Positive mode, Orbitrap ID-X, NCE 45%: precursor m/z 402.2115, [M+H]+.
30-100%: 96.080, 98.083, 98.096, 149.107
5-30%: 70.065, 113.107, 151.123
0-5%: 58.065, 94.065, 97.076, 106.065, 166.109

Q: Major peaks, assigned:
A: 149.107 C9H13N2+, 98.096 C6H12N+, 98.083 C5H10N2+, 96.080 C6H10N+, 70.065 C4H8N+
Q: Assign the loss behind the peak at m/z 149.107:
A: C9H14F3N3O2
Q: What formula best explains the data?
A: C18H26F3N5O2
Q: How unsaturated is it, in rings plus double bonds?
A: 7
Q: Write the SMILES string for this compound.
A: CN1CCN(CC#CCOC2CCN(Cc3nnc(C(F)(F)F)o3)CC2)CC1
